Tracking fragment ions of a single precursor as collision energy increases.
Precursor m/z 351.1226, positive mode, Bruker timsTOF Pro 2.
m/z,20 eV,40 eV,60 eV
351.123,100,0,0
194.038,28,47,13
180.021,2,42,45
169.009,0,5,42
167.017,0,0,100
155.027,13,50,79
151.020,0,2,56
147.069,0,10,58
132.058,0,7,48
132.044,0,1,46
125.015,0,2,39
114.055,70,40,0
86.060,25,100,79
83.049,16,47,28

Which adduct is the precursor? [M+H]+
Composition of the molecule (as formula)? C16H19ClN4O3
What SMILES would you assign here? COc1cc(-c2cn(CC(=O)NC3CCOCC3)nn2)ccc1Cl
